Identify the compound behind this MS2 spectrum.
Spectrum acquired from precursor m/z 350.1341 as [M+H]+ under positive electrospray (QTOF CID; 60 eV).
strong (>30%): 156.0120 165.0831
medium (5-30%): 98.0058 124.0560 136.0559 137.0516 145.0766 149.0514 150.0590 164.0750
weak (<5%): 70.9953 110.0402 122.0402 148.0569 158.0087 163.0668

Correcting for [M+H]+, the parent compound comes out at 350.1341 - 1.0073 = 349.1268 Da.
Mass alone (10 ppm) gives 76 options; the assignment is C17H20FN3O2S, error +2.3 ppm, RDBE 9.
Fragment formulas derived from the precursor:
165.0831 C9H10FN2+, loss of C8H11NO2S
156.0120 C6H6NO2S+, loss of C11H15FN2
149.0514 C8H6FN2+, loss of C9H15NO2S
136.0559 C8H7FN+, loss of C9H14N2O2S
124.0560 C7H7FN+, loss of C10H14N2O2S
98.0058 C4H4NS+, loss of C13H17FN2O2
Fragment-to-structure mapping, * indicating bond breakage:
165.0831 *CN1CCN(*)c2cc(F)ccc21
156.0120 *C(=O)c1csc(COC)n1
149.0514 *N1CCN(*)c2cc(F)ccc21
98.0058 *Cc1nc(*)cs1
With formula C17H20FN3O2S, the structure that explains the spectrum is O=C(c1csc(COC)n1)N1CCN(CCC)c2ccc(F)cc21.
